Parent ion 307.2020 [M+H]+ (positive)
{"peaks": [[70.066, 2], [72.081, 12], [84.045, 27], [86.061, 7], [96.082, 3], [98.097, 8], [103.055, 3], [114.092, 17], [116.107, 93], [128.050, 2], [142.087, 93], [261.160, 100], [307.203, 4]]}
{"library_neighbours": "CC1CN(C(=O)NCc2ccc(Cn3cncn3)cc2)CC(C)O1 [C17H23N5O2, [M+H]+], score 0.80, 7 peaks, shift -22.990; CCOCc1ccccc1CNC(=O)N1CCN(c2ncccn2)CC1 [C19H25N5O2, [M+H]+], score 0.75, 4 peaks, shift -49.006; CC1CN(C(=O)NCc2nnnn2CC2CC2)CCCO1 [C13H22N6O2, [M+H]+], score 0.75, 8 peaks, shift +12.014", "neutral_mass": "306.1943", "formula": "C17H26N2O3", "precursor_ion": "C17H27N2O3+", "fragments": "261.160 C15H21N2O2+; 142.087 C7H12NO2+; 116.107 C6H14NO+; 114.092 C6H12NO+; 84.045 C4H6NO+", "groups": "urea; benzene ring", "smiles": "CCOC(CNC(=O)N1CCCOC(C)C1)c1ccccc1", "instrument": "Bruker timsTOF Pro 2", "collision_energy": "stepped 20/40/60 eV", "ccs": "173.9"}
